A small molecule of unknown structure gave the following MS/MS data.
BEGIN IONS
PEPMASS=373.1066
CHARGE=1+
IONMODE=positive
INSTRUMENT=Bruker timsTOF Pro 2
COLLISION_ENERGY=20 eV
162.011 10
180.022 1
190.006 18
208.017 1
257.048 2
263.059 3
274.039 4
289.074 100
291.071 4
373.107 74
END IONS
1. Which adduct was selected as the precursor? [M+H]+
2. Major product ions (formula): 289.074 C15H14ClN2O2+; 190.006 C10H5ClNO+; 162.011 C9H5ClN+
3. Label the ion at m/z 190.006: C10H5ClNO+
4. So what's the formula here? C18H17ClN4O3
5. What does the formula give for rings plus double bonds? 12
6. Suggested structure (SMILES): COC1CC(c2nnc(C)o2)N(C(=O)c2ccc3ccc(Cl)cc3n2)C1
7. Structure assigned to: 7-chloro-2-[(2R,4R)-4-methoxy-2-(5-methyl-1,3,4-oxadiazol-2-yl)pyrrolidine-1-carbonyl]quinoline
